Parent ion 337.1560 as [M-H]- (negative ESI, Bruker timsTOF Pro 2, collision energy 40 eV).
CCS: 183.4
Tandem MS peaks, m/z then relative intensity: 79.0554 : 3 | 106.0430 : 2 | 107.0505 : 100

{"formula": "C20H22N2O3", "smiles": "O=C(Cc1cccc(O)c1)NCc1ccccc1CN1CCCC1=O"}
